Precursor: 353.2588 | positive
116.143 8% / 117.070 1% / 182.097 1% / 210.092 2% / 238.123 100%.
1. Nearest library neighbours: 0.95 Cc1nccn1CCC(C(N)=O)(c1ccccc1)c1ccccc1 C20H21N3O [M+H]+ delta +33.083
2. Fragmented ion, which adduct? [M]+
3. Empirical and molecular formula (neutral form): C23H33N2O+
4. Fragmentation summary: 238.123 C16H16NO+; 116.143 C7H18N+
5. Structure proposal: CC(C)[N+](C)(CCC(C(N)=O)(c1ccccc1)c1ccccc1)C(C)C
6. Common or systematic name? isopropamide
7. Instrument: Orbitrap ID-X
8. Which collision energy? 30% (normalized)
